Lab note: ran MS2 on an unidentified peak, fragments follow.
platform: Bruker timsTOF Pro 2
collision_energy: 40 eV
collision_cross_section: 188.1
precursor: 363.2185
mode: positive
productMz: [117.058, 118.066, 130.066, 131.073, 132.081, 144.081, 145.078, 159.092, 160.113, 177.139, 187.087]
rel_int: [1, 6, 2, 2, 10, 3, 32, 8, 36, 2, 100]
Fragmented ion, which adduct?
[M+H]+
Ion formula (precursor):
C22H27N4O+
Major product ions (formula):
187.087 C11H11N2O+; 160.113 C11H14N+; 159.092 C10H11N2+; 145.078 C9H9N2+; 132.081 C9H10N+
Which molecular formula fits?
C22H26N4O
How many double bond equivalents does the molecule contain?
12
SMILES:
C1CC(CNC(=O)CCc2nc3c(C)cccc3[nH]2)c2ccccc2N1C
